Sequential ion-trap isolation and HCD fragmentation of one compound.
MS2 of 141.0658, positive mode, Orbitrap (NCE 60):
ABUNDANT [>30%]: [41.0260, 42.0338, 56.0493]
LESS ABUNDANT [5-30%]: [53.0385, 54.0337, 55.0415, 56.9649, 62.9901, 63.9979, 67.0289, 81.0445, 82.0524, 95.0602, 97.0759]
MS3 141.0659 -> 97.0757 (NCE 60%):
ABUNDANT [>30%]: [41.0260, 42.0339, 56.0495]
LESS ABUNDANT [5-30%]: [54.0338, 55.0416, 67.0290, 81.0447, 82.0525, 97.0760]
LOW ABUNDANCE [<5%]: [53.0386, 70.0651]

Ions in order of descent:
C6H9N2O2+ -(CO2)-> C5H9N2+
- Note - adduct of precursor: [M+H]+
- So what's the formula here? C6H8N2O2
- Structure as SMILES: Cc1cc(C(=O)O)n(C)n1
